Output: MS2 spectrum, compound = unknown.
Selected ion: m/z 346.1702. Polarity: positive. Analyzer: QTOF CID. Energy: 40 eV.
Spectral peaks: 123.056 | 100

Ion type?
[M+H]+
The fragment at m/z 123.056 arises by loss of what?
C11H17N3S
State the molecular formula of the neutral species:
C17H23N5OS
State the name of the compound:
N-{6-azaspiro[2.5]octan-1-yl}-1,3-dimethyl-N-[(1,3-thiazol-2-yl)methyl]-1H-pyrazole-4-carboxamide
Proposed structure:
Cc1nn(C)cc1C(=O)N(Cc1nccs1)C1CC12CCNCC2
